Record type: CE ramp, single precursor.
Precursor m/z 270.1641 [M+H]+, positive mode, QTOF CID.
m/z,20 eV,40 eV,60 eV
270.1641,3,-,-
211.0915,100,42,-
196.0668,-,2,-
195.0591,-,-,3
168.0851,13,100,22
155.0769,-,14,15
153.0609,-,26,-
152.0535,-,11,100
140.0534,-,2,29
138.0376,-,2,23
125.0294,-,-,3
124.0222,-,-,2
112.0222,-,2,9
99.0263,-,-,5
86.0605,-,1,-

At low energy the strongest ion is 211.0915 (C10H15N2OS+), but at high energy 152.0535 (C8H10NS+) outgrows it.
{"fragments": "211.0915 C10H15N2OS+; 168.0851 C9H14NS+; 155.0769 C8H13NS+; 153.0609 C8H11NS+; 152.0535 C8H10NS+; 140.0534 C7H10NS+; 138.0376 C7H8NS+", "formula": "C13H23N3OS", "smiles": "CC(C)(C)c1csc(CCNC(=O)N(C)CC)n1"}
